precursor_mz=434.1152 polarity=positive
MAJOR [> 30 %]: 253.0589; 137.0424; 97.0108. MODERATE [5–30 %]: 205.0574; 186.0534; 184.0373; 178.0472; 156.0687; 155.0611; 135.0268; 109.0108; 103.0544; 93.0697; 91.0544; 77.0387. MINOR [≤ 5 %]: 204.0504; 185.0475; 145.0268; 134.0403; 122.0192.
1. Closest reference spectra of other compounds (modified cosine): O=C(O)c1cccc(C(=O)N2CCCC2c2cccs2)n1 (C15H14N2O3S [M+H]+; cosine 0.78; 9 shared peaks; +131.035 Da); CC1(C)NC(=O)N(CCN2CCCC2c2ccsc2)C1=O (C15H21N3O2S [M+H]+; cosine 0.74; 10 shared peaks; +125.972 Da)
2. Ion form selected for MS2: [M+H]+
3. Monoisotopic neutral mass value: 433.1072
4. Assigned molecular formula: C21H18F3N3O2S
5. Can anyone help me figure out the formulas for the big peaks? 253.0589 C12H8F3N2O+; 205.0574 C11H7F2N2+; 137.0424 C8H9S+; 135.0268 C8H7S+; 97.0108 C5H5S+
6. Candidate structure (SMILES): Cc1cc(=O)c(C(=O)N2CCCC2c2cccs2)nn1-c1ccccc1C(F)(F)F
7. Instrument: Bruker timsTOF Pro 2
8. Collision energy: 60 eV
9. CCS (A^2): 184.9
